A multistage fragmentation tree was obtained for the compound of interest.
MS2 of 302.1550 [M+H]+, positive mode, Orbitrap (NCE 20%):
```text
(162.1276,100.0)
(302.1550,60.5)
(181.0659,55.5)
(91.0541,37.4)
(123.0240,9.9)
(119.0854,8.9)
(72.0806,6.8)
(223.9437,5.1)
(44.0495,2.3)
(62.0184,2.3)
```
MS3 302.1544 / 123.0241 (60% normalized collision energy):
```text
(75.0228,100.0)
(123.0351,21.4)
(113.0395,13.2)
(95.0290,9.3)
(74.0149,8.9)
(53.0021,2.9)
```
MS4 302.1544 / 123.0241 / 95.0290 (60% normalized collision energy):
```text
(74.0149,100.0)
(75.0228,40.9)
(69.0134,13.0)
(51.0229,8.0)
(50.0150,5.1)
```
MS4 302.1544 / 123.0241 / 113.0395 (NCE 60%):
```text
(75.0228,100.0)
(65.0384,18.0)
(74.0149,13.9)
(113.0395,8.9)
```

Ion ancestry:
C18H21FNO2+, minus C11H17NO gives C7H4FO+, minus CO gives C6H4F+
Formula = C18H20FNO2
Smiles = CC(CN(C)Cc1ccccc1)OC(=O)c1ccc(F)cc1
